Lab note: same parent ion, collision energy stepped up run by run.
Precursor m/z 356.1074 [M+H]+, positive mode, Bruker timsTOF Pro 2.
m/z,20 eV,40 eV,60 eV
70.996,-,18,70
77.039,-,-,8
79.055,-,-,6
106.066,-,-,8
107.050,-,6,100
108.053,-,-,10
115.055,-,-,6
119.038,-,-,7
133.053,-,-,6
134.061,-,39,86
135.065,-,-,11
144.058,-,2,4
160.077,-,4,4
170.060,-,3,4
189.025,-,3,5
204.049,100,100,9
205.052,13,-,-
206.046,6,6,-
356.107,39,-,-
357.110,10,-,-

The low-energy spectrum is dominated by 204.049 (C11H10NOS+), the high-energy spectrum by 107.050 (C7H7O+).
Fragment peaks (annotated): 204.049 C11H10NOS+, 107.050 C7H7O+. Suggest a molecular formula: C18H17N3O3S. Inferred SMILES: c1(-c2nc(Cn3cc(C(=O)NC)ccc3=O)cs2)ccccc1OC. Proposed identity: 1-{[2-(2-methoxyphenyl)-1,3-thiazol-4-yl]methyl}-N-methyl-6-oxo-1,6-dihydropyridine-3-carboxamide.
